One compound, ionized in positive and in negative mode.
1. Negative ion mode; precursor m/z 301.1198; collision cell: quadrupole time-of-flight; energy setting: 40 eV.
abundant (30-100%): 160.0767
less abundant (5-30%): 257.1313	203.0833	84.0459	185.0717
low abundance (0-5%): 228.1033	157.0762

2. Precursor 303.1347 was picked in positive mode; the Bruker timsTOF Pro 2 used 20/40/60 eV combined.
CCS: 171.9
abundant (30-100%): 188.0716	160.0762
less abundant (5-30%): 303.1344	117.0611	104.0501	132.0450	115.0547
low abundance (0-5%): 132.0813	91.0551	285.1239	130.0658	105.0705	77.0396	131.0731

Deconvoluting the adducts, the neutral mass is 302.1271 from 301.1198 as [M-H]-, 302.1274 from 303.1347 as [M+H]+.
Formula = C16H18N2O4
Fragments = from the [M-H]- precursor, 257.1313 C15H17N2O2-, 203.0833 C11H11N2O2-, 185.0717 C11H9N2O-, 160.0767 C10H10NO-, 84.0459 C4H6NO-
Smiles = C(=O)(c1cccc(N2CCCC2=O)c1)N1CCC(C(=O)O)C1
